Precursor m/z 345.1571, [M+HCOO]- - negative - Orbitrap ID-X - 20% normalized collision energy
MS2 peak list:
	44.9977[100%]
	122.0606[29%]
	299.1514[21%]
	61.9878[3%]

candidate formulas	C16H20N4O2 (+0.9 ppm), C9H20N10S (-1.4 ppm), C16H28OS2 (+2.5 ppm), C13H24ClF3N2 (+3.0 ppm), C14H25N2O3P (-4.6 ppm); 12 CHNOPSFCl formulas within 5 ppm
formula	C16H20N4O2
neutral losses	CH2O2 (formic acid from the adduct) to 299.1514
groups	methoxy; urea; benzene ring; pyrazole
smiles	COc1cccc(NC(=O)NC2CCCc3nn(C)cc32)c1
